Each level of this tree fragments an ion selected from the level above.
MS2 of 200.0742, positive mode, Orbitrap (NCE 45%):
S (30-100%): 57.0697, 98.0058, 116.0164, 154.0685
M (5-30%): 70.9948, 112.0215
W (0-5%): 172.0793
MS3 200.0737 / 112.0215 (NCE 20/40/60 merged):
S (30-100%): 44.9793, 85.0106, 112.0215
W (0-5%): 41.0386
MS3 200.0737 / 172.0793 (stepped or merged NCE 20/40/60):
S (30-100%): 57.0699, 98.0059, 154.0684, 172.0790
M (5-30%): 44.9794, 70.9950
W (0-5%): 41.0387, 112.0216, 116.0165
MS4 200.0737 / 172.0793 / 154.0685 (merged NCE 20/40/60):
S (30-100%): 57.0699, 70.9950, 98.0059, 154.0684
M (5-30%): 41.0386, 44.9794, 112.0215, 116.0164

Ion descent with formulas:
C9H14NO2S+, minus CO gives C8H14NOS+, minus H2O gives C8H12NS+
What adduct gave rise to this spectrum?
[M+H]+
Chemical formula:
C9H13NO2S
Q: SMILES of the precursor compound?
C(C)(C)(C)c1nc(CC(=O)O)cs1
